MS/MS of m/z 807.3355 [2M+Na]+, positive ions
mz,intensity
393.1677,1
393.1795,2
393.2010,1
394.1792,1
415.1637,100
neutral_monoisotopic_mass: 392.1736
Top-ranked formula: C23H24N2O4
Assign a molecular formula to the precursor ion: C46H48N4NaO8+
Instrument: Bruker timsTOF Pro 2
Collision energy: 40 eV
Collision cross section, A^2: 270.1
